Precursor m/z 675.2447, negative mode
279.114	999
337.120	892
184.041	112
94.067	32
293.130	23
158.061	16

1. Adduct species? [2M-H]-
2. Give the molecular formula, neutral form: C19H18N2O4
3. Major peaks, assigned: 337.120 C19H17N2O4-, 279.114 C17H15N2O2-, 184.041 C11H6NO2-
4. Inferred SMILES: O=C(O)COc1ccc(NC(=O)c2cc(C)[nH]c2C)c2ccccc12
5. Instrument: Bruker timsTOF Pro 2
6. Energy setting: stepped 20/40/60 eV
7. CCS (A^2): 241.5
